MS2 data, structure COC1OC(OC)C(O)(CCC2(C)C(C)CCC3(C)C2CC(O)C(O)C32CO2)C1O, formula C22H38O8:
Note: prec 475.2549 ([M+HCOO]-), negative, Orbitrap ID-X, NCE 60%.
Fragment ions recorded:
203.1433 (2, C14H19O-), 149.0604 (5, C9H9O2-), 137.0239 (2, C7H5O3-), 99.0447 (3, C5H7O2-), 85.0291 (6, C4H5O2-), 84.0213 (7, C4H4O2-), 69.0342 (4, C4H5O-), 44.9978 (100, CHO2-)
